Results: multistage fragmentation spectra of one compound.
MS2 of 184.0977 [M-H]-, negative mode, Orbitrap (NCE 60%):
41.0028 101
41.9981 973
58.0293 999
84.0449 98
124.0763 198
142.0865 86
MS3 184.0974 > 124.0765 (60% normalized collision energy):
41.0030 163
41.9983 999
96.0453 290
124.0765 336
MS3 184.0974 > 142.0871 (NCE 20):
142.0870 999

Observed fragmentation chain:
C9H14NO3- -(C2H4O2)-> C7H10NO-
C9H14NO3- -(C2H2O)-> C7H12NO2-
- Which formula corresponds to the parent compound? C9H15NO3
- SMILES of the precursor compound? CC(=O)NC1CCC(C(=O)O)CC1
